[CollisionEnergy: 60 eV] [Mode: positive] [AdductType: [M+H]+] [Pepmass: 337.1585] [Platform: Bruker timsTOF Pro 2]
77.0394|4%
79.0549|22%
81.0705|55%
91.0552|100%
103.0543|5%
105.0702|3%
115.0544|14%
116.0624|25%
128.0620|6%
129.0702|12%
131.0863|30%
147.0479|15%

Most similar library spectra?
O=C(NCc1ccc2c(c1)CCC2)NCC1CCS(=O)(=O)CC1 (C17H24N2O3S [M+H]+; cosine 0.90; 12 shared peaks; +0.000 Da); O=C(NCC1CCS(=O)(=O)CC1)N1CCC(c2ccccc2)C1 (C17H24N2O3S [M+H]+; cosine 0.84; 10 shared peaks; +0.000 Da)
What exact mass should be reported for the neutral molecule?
336.1508
Q: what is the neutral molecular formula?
C17H24N2O3S
Key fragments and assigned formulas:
131.0863 C10H11+, 91.0552 C7H7+, 81.0705 C6H9+
Putative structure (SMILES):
O=C(NCC1CCS(=O)(=O)CC1)NCC1CC1c1ccccc1
